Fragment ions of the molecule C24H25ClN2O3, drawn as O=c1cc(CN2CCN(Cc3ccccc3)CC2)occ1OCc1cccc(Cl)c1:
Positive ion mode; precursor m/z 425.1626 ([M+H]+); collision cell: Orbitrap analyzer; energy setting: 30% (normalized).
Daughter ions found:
91.0541 / 1.000, 97.0764 / 0.060, 125.0153 / 0.715, 134.0964 / 0.043, 173.1079 / 0.143, 174.1155 / 0.306, 175.1235 / 0.068, 209.0926 / 0.173, 215.0627 / 0.046, 299.1402 / 0.265, 300.1482 / 0.261, 333.1009 / 0.106, 334.1097 / 0.086, 425.1642 / 0.365
